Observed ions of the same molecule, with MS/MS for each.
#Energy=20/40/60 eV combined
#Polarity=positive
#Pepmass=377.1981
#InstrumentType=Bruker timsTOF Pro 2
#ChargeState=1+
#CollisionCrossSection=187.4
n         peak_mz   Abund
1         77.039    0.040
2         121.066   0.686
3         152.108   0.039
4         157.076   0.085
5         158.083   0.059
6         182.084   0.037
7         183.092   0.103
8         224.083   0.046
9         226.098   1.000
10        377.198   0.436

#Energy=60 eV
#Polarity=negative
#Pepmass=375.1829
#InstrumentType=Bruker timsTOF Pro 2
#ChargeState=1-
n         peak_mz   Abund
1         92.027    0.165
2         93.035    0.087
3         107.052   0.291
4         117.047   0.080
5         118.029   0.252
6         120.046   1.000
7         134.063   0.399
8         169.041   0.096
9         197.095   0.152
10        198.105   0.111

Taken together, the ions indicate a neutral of 376.1908 from 377.1981 as [M+H]+; 376.1902 from 375.1829 as [M-H]-.
1. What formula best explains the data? C22H24N4O2
2. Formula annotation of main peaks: from the [M+H]+ precursor, 226.098 C13H12N3O+; 183.092 C12H11N2+; 158.083 C10H10N2+; 157.076 C10H9N2+; 121.066 C8H9O+
3. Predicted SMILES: COc1ccc(CN(C)C(=O)Nc2c3c(nn2-c2ccccc2)CCC3)cc1
